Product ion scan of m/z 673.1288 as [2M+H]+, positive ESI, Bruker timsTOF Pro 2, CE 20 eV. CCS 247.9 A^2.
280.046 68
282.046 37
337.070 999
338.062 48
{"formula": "C15H16N2O3S2", "precursor_ion": "C30H33N4O6S4+"}
